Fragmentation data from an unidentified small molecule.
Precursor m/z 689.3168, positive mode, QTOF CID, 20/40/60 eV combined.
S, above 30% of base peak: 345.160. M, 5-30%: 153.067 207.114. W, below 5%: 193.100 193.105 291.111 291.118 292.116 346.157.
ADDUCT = [2M+H]+
FORMULA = C19H21FN2O3
SMILES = CC(NC(=O)c1ccc(=O)n(C)c1)c1ccc(OCC2CC2)c(F)c1
